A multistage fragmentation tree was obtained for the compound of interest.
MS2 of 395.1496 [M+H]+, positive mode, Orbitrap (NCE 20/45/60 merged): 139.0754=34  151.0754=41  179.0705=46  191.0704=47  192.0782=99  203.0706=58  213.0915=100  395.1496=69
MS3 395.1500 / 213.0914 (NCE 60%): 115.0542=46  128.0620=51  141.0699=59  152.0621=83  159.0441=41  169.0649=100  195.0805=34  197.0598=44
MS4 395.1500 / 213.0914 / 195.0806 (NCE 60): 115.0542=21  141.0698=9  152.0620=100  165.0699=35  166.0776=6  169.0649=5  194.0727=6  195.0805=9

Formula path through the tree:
C23H23O6+, minus C9H10O4 gives C14H13O2+, minus H2O gives C14H11O+
- Proposed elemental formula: C23H22O6
- Class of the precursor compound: Rotenoids
- Proposed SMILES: COc1cc2c(cc1OC)C1C(=O)c3ccc4c(c3OC1CO2)C=CC(C)(C)O4
- Annotated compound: Deguelin
